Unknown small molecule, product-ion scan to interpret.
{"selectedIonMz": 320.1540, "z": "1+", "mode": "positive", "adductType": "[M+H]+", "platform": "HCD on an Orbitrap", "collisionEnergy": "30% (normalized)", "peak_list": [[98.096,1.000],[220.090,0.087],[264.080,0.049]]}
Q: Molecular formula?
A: C15H21N5OS
Q: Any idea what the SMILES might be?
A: COc1ccc(-c2nnc(SCCN3CCCC3)n2N)cc1
